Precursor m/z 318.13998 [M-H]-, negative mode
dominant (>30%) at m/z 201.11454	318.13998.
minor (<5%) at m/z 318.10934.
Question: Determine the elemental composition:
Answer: C15H21N5OS
Question: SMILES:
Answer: COC(C)c1nsc(NCc2ccnc(N3CCCC3)c2)n1
Question: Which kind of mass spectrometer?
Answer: Orbitrap ID-X
Question: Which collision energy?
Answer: NCE 20%
